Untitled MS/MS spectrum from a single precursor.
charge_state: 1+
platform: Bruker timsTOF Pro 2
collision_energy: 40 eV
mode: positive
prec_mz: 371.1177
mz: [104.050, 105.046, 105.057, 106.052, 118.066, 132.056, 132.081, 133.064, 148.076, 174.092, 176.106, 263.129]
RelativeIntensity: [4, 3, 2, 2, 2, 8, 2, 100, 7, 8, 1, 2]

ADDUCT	[M+H]+
NEUTRAL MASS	370.1100
PRECURSOR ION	C18H19N4O3S+
FORMULA	C18H18N4O3S
GROUPS	amide, aniline nitrogen, sulfonamide, benzene ring, pyrazole
SMILES	CC(=O)N1c2ccc(S(=O)(=O)Nc3cccc4cn[nH]c34)cc2CC1C
